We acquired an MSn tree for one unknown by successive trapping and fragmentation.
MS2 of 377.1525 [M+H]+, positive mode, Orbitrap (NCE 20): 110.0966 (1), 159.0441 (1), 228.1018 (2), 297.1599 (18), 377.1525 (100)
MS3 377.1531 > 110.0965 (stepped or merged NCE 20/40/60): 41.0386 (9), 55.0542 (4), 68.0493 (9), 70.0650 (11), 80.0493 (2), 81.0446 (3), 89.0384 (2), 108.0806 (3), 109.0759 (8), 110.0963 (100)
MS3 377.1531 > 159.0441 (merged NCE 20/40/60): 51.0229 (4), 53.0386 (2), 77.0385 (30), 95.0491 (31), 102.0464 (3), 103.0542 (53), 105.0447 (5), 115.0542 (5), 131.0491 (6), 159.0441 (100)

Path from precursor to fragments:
C19H25N2O4S+ -(C12H13NO4S)-> C7H12N+
C19H25N2O4S+ -(C9H18N2O2S)-> C10H7O2+
{"formula": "C19H24N2O4S", "smiles": "CS(=O)(=O)Cc1c(C(=O)N2CCC(N3CCCC3)C2)oc2ccccc12"}
